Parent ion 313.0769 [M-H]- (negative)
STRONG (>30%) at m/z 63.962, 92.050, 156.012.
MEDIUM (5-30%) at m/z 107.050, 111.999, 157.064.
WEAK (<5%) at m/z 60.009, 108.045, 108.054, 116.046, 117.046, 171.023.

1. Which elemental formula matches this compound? C15H14N4O2S
2. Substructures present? aniline nitrogen; sulfonamide; benzene ring; pyrazole
3. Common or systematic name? sulfaphenazole
4. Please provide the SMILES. c1(NS(=O)(=O)c2ccc(N)cc2)ccnn1-c1ccccc1
5. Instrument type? Orbitrap ID-X
6. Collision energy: 60% (normalized)
